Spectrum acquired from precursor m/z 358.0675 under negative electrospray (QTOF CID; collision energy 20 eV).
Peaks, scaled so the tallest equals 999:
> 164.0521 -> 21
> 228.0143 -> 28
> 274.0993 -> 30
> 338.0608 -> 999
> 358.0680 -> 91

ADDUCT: [M-H]-
CANDIDATE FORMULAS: C11H14ClN7O5 (+0.8 ppm), C16H13N3O7 (-1.6 ppm), C17H14FN3O3S (+2.2 ppm), C10H14F4N5O3P (-6.3 ppm); 118 CHNOPSFCl formulas within 10 ppm
FORMULA: C17H14FN3O3S
FRAGMENTS: 338.0608 C17H12N3O3S-
SMILES: O=C1CCc2cc(S(=O)(=O)Nc3cccc4cc[nH]c34)c(F)cc2N1
